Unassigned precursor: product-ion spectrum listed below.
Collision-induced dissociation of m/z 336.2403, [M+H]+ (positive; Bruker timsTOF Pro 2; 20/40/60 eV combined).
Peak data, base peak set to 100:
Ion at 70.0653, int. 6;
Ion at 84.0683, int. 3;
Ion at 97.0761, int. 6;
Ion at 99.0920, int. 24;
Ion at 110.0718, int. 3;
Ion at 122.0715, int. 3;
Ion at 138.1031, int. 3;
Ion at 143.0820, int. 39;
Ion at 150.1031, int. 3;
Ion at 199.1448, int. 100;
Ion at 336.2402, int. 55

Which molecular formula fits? C17H29N5O2
Putative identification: 2-methylpropyl 4-[(5-cyclobutyl-4-methyl-4H-1,2,4-triazol-3-yl)methyl]piperazine-1-carboxylate
Suggested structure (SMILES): CC(C)COC(=O)N1CCN(Cc2nnc(C3CCC3)n2C)CC1
